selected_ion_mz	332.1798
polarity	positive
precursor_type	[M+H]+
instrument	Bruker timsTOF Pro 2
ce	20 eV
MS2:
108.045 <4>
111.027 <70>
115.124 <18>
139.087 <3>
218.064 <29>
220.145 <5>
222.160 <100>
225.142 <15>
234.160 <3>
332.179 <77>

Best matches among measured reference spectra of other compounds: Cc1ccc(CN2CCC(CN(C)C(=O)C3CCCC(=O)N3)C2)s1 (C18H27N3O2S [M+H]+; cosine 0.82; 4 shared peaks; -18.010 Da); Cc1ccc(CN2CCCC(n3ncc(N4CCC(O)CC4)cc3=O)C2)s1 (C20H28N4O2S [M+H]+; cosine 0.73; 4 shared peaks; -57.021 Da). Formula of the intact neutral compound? C18H25N3OS. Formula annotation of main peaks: 222.160 C12H20N3O+, 218.064 C12H12NOS+, 111.027 C6H7S+. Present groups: amide, tertiary amine, pyrrolidine, thiophene. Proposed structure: Cc1ccc(CN2CCC(CN(C)C(=O)c3c[nH]cc3C)C2)s1.
